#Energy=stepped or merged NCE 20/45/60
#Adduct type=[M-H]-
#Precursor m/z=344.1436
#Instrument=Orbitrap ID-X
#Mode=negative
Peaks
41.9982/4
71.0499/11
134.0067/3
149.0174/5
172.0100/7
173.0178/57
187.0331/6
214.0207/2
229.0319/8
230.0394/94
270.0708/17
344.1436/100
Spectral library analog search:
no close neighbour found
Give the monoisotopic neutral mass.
345.1511
Neutral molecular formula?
C18H23N3O2S
What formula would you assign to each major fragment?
270.0708 C14H12N3OS-, 230.0394 C11H8N3OS-, 187.0331 C10H7N2S-, 173.0178 C9H5N2S-, 172.0100 C9H4N2S-, 134.0067 C7H4NS-, 71.0499 C4H7O-
Write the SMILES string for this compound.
CCCCOCCCN1CC(=O)C(c2nc3ccccc3s2)=C1N
Identify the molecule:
(Chimeric precursor selection)
